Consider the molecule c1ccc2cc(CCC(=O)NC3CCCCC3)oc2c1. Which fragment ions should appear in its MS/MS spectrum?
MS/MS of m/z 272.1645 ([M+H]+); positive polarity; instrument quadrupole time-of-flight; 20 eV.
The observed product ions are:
Dominant:
100.1126 [C6H14N+]; 131.0496 [C9H7O+]; 173.0603 [C11H9O2+]; 190.0867 [C11H12NO2+]; 272.1654 [C17H22NO2+]
Minor:
83.0861 [C6H11+]; 145.0655 [C10H9O+]
